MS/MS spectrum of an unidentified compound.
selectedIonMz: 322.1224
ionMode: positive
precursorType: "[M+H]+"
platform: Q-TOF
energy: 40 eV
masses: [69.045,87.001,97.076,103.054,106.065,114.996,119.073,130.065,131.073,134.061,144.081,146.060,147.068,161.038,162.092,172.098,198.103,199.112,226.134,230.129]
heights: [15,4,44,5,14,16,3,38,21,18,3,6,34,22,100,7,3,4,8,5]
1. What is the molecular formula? C15H19N3O3S
2. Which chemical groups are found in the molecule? methoxy; aniline nitrogen; sulfonamide; benzene ring; imidazole
3. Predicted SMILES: N1(S(=O)(=O)c2cncn2CC)CCCc2cccc(OC)c21
